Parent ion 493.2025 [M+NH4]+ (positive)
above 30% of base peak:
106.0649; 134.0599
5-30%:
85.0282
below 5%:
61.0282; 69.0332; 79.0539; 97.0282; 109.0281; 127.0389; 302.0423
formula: C20H29NO12
precursor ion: C20H33N2O12+
fragments: 134.0599 C8H8NO+; 106.0649 C7H8N+; 85.0282 C4H5O2+
class: Fatty acyl glycosides
smiles: NC(=O)C(OC1OC(COC2OC(CO)C(O)C(O)C2O)C(O)C(O)C1O)c1ccccc1
instrument: Orbitrap ID-X
collision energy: 60% (normalized)
